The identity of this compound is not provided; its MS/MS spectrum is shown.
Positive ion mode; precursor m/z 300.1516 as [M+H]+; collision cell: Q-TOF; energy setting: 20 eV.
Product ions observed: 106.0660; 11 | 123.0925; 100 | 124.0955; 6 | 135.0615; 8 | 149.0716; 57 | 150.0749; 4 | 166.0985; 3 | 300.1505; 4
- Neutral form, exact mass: 299.1434
- Composition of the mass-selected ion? C17H19FN3O+
- Fragment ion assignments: 166.0985 C8H12N3O+; 149.0716 C8H9N2O+; 135.0615 C9H8F+
- Interpret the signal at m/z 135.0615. C9H8F+
- Neutral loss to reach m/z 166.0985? C9H7F
- Formula: C17H18FN3O
- Degree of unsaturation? 10
- functional_groups: urea; benzene ring; pyridine; aryl fluoride
- Report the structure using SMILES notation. Cc1ccnc(CNC(=O)NC2CCc3ccc(F)cc32)c1
